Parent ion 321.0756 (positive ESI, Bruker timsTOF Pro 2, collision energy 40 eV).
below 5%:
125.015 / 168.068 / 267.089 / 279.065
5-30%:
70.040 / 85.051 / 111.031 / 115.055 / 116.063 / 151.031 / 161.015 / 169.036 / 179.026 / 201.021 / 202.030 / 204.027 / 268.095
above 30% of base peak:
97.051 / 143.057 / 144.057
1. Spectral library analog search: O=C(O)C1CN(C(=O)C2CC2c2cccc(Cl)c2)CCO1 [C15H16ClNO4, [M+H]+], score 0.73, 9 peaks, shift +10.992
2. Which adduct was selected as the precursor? [M+H]+
3. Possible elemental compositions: C19H12O5 (-0.5 ppm), C14H13ClN4O3 (+2.2 ppm), C9H19ClFN2O5P (-6.5 ppm), C13H14F2O7 (-7.6 ppm), C11H17ClN4O3S (-8.3 ppm); 91 CHNOPSFCl formulas within 10 ppm
4. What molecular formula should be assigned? C14H13ClN4O3
5. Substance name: 2-{3-[2-(2-chlorophenyl)cyclopropaneamido]-1H-1,2,4-triazol-1-yl}acetic acid
6. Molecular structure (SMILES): O=C(O)Cn1cnc(NC(=O)C2CC2c2ccccc2Cl)n1
